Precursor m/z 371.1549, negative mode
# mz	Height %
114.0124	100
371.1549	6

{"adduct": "[M-H]-", "candidate_formulas": "C11H26ClFN8OS (-0.3 ppm), C19H24N4O2S (+0.5 ppm), C16H31ClFO4P (-2.9 ppm), C16H22F6N2O (-3.9 ppm); 40 CHNOPSFCl formulas within 5 ppm", "formula": "C19H24N4O2S", "smiles": "Cc1cccc(C(c2sc3nc(C)nn3c2O)N2CC(C)OC(C)C2)c1", "instrument": "Orbitrap ID-X", "collision_energy": "NCE 30%"}
